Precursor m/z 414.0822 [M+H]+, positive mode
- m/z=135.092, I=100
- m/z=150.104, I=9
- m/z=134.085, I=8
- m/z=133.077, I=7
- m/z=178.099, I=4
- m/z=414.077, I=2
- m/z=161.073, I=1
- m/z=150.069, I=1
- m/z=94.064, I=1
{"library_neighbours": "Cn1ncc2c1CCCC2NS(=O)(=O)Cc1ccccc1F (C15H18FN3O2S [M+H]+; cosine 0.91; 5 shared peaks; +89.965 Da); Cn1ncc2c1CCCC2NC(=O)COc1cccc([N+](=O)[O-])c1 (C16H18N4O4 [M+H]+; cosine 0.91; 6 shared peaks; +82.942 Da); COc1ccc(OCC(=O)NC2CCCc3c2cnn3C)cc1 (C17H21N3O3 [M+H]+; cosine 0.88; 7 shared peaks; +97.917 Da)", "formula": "C20H20BrN3O2", "fragments": "178.099 C9H12N3O+; 150.104 C8H12N3+; 135.092 C8H11N2+; 134.085 C8H10N2+; 133.077 C8H9N2+", "smiles": "Cn1ncc2c1CCCC2NC(=O)COc1ccc2ccccc2c1Br", "name": "2-[(1-bromonaphthalen-2-yl)oxy]-N-(1-methyl-4,5,6,7-tetrahydro-1H-indazol-4-yl)acetamide", "instrument": "Bruker timsTOF Pro 2", "collision_energy": "40 eV", "ccs": "176.2"}
